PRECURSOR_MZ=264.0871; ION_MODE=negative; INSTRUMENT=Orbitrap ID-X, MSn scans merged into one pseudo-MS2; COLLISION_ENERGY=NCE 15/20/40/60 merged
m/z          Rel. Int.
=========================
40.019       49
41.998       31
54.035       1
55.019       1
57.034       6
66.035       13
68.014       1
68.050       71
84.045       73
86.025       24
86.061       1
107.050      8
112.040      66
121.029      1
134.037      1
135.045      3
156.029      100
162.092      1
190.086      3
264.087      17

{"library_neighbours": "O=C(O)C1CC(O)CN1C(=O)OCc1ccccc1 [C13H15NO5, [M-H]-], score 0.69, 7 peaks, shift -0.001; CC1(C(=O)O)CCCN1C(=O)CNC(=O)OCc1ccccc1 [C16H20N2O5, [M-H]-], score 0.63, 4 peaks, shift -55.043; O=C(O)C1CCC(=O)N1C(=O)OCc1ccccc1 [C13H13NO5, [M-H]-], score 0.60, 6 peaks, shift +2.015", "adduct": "[M-H]-", "candidate_formulas": "C8H16ClN5O3 (+0.8 ppm), C13H15NO5 (-2.4 ppm), C9H11F4N5 (-2.6 ppm), C14H16FNOS (+2.7 ppm); 7 CHNOPSFCl formulas within 5 ppm", "formula": "C13H15NO5", "fragments": "156.029 C6H6NO4-; 112.040 C5H6NO2-; 86.025 C3H4NO2-; 84.045 C4H6NO-; 68.050 C4H6N-; 66.035 C4H4N-; 41.998 CNO-; 40.019 C2H2N-", "diagnostic_ions": "41.998 = cyanate", "smiles": "O=C(O)C1COCCN1C(=O)OCc1ccccc1", "name": "4-Cbz-Morpholine-3-carboxylic acid"}
